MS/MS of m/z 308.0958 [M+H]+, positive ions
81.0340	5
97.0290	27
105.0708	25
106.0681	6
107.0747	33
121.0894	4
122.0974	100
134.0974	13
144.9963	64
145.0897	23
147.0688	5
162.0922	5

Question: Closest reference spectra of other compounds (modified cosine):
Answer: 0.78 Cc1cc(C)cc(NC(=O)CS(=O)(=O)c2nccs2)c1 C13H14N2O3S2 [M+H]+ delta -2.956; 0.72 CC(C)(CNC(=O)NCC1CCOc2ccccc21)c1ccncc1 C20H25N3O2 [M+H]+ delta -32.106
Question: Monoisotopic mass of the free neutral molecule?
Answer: 307.0878
Question: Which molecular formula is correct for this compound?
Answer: C15H17NO4S
Question: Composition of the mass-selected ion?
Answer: C15H18NO4S+
Question: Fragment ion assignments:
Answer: 144.9963 C5H5O3S+, 122.0974 C8H12N+, 105.0708 C8H9+
Question: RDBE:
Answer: 8
Question: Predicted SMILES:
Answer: Cc1cc(C)cc(NC(=O)CS(=O)(=O)c2ccoc2C)c1
Question: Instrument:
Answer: Bruker timsTOF Pro 2
Question: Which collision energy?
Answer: 40 eV
Question: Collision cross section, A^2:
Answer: 173.0
